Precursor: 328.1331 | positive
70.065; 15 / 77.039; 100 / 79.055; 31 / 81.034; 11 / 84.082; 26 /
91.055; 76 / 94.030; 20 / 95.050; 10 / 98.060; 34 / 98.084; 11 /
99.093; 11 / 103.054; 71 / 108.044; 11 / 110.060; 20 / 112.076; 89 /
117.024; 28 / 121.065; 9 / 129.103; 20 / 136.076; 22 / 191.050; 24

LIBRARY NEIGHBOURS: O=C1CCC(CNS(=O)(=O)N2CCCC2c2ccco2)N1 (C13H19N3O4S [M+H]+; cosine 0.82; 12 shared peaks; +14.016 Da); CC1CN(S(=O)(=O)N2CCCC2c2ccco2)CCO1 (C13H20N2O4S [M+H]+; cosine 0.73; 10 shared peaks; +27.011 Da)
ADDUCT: [M+H]+
FORMULA: C14H21N3O4S
FRAGMENTS: 112.076 C6H10NO+, 103.054 C8H7+, 98.060 C5H8NO+, 91.055 C7H7+, 77.039 C6H5+
GROUPS: lactam; sulfonamide; pyrrolidine; furan
SMILES: CN1CC(NS(=O)(=O)N2CCCC2c2ccco2)CCC1=O
NAME: 2-(furan-2-yl)-N-(1-methyl-6-oxopiperidin-3-yl)pyrrolidine-1-sulfonamide
INSTRUMENT: Bruker timsTOF Pro 2
COLLISION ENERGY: 60 eV
CCS: 169.5
